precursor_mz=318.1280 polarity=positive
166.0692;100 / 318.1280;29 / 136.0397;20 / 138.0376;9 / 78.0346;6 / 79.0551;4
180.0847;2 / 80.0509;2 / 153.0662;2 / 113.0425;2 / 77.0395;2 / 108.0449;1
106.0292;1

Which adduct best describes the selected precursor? [M+H]+. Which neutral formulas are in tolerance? C13H20FN3O3S (-0.7 ppm), C16H19N3O2S (+2.9 ppm), C14H21FNO4P (+4.7 ppm), C18H17F2NO2 (-6.3 ppm); 50 CHNOPSFCl formulas within 10 ppm. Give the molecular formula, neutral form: C16H19N3O2S. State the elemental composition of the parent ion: C16H20N3O2S+. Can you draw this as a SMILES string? COc1ncccc1C(=O)NCCc1nc2c(s1)CCCC2. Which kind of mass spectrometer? Bruker timsTOF Pro 2. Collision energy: stepped 20/40/60 eV. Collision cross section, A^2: 177.2.
